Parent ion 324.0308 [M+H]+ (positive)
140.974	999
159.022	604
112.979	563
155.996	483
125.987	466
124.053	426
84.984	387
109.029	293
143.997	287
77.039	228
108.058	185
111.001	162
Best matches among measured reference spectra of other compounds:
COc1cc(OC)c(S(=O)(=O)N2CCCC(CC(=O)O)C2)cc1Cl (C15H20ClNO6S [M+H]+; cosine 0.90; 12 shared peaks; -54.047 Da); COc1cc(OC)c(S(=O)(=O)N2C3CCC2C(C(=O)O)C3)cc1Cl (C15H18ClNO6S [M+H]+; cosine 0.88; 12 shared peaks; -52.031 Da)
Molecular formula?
C11H14ClNO6S
What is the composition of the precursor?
C11H15ClNO6S+
Lost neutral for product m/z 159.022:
C4H7NO4S
Any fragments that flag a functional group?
77.039 = phenyl
Best-matching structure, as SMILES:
N(C)(CC(=O)O)S(=O)(=O)c1cc(Cl)c(OC)cc1OC
Common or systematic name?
2-(N-methyl-5-chloro-2,4-dimethoxybenzenesulfonamido)acetic acid
Instrument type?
Bruker timsTOF Pro 2
Collision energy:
60 eV
Collision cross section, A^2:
165.4
